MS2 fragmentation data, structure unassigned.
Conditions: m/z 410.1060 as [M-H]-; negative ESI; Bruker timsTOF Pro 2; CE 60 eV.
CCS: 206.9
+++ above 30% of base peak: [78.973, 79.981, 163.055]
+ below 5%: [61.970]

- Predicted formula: C17H22ClN5O3S
- Functional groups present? sulfonamide, urea, benzene ring, piperidine, pyrazole, aryl chloride
- Annotated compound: N-[(4-chlorophenyl)(1-methyl-1H-pyrazol-3-yl)methyl]-4-sulfamoylpiperidine-1-carboxamide
- Proposed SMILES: Cn1ccc(C(NC(=O)N2CCC(S(N)(=O)=O)CC2)c2ccc(Cl)cc2)n1
